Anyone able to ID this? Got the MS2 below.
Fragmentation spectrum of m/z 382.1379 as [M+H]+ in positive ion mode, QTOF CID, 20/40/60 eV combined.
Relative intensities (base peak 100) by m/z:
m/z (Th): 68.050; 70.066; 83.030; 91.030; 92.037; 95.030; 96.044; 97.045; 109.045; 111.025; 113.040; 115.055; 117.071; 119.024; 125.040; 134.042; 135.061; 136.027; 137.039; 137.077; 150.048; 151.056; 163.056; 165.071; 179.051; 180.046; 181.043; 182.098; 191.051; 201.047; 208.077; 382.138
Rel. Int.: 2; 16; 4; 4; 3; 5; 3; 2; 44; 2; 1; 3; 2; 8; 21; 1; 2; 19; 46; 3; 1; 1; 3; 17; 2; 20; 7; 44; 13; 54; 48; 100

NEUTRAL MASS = 381.1300
PRECURSOR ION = C18H19F3N3O3+
FRAGMENTS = 208.077 C11H11FNO2+, 201.047 C8H7F2N2O2+, 182.098 C10H13FNO+, 180.046 C9H7FNO2+, 109.045 C7H6F+
DIAGNOSTIC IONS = 109.045 = fluorobenzyl; 70.066 = pyrrolinium (proline/pyrrolidine immonium)
FORMULA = C18H18F3N3O3
RDBE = 10
GROUPS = urea, benzene ring, pyridine, pyrrolidine, aryl fluoride
SMILES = O(c1cccc(F)c1)C1CCN(C(=O)Nc2cccnc2OCC(F)F)C1
NAME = N-[2-(2,2-difluoroethoxy)pyridin-3-yl]-3-(3-fluorophenoxy)pyrrolidine-1-carboxamide
